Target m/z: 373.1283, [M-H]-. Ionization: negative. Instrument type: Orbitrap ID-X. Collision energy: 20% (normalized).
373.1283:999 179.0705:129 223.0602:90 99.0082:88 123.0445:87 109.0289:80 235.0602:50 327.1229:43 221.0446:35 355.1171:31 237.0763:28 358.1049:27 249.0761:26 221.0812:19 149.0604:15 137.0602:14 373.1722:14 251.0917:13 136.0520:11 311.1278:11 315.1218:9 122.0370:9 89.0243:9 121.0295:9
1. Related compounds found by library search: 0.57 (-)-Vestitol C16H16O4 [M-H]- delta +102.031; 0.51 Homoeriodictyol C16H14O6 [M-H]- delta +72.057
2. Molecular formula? C20H22O7
3. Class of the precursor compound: Lignans, neolignans and related compounds > Furanoid lignans > Tetrahydrofuran lignans
4. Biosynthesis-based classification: Shikimates and Phenylpropanoids > Lignans > Dibenzylbutyrolactone lignans
5. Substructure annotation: lactone, phenol, alcohol, methoxy, benzene ring
6. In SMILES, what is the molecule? COc1cc(CC2COC(=O)C2(O)Cc2ccc(O)c(OC)c2)ccc1O
